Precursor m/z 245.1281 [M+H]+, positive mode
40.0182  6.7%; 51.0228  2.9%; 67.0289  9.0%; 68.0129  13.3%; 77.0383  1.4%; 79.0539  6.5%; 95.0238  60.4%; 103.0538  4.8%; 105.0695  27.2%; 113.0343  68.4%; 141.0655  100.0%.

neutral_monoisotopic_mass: 244.1212. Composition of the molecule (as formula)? C14H16N2O2. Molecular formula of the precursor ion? C14H17N2O2+. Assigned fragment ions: 141.0655 C6H9N2O2+; 113.0343 C4H5N2O2+; 95.0238 C4H3N2O+. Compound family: Azoles / Imidazoles. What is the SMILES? CCOC(=O)c1cncn1C(C)c1ccccc1. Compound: Etomidate. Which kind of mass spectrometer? Orbitrap ID-X, MSn scans merged into one pseudo-MS2. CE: stepped or merged NCE 15/20/40/60.
